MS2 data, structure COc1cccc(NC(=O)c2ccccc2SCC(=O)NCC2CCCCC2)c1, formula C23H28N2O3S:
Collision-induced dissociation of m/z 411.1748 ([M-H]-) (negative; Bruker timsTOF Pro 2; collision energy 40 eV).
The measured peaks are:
#mass	I(rel)	label
107.0386	7	C6H5NO-
122.0615	9	C7H8NO-
149.0067	100	C8H5OS-
154.1242	5	C9H16NO-
258.0598	2	C14H12NO2S-
288.1072	29	C16H18NO2S-
337.1935	3
Ion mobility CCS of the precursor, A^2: 200.3
